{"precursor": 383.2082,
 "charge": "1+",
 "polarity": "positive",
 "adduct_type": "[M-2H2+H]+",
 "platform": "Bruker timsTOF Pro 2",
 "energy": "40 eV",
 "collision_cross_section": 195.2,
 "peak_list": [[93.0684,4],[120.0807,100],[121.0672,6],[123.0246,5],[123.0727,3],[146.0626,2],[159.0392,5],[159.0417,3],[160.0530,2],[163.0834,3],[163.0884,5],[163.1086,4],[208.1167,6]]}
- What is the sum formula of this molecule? C21H30N4O3
- Resolved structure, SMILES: O=C(NCc1ccc(OCCC)cc1C)N1CCOC(C)(c2cnn(C)c2)C1
